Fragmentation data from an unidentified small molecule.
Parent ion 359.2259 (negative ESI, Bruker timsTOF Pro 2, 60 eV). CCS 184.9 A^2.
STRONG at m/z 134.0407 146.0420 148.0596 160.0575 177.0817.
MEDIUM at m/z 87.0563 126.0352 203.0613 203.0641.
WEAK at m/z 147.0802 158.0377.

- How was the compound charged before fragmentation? [M-H]-
- Give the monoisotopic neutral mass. 360.2325
- Ion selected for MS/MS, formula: C20H28FN4O-
- The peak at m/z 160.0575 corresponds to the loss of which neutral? C10H21N3O
- Proposed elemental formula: C20H29FN4O
- How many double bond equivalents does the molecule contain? 8
- 2D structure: CCN(CCCN1CCCC1)C(=O)NCCc1c[nH]c2ccc(F)cc12
